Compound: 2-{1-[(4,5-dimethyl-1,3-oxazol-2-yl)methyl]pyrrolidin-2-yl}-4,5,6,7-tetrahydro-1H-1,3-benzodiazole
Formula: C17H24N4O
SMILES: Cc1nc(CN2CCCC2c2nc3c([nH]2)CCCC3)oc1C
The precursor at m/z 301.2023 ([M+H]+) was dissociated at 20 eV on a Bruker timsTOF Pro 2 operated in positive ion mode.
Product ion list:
301.2027|1.000 C17H25N4O+
204.1496|0.056 C12H18N3+
179.1182|0.877 C10H15N2O+
175.1233|0.122 C11H15N2+
163.1235|0.035 C10H15N2+
123.0921|0.253 C7H11N2+
110.0602|0.094 C6H8NO+
70.0653|0.039 C4H8N+
CCS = 174.1
